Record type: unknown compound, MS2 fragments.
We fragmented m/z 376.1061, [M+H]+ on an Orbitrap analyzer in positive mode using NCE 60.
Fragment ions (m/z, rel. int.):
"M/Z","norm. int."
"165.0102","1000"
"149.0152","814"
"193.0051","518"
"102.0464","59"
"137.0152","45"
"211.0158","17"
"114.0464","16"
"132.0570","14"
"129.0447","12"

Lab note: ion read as [M+H]+, so M = 376.1061 - 1.0073 = 375.0988 Da.
Exam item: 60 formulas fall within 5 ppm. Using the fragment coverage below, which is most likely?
C13H15F2N5O6 -0.6 ppm, 100%
C18H18ClN3O4 +0.6 ppm, 100%
C17H18N3O5P +1.1 ppm, 100%
C16H14FN5O5 +2.5 ppm, 100%
Fragment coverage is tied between C18H18ClN3O4 and C13H15F2N5O6; the assignment is C18H18ClN3O4 (+0.6 ppm, RDBE 11).
Candidate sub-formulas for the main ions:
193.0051 C10H6ClO2+, loss of C8H13N3O2
165.0102 C9H6ClO+, loss of C9H13N3O3
149.0152 C9H6Cl+, loss of C9H13N3O4
137.0152 C8H6Cl+, loss of C10H13N3O4
102.0464 C8H6+, loss of C10H13ClN3O4
ID: COC1CC(c2nnc(C)o2)N(C(=O)C2=Cc3cc(Cl)ccc3OC2)C1  FORMULA: C18H18ClN3O4
